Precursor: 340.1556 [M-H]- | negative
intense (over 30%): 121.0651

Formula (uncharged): C20H23NO4
Predicted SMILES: COC(=O)c1cccc(NC(=O)CCCOc2ccc(C)cc2C)c1
MS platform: Orbitrap ID-X
Collision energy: NCE 60%
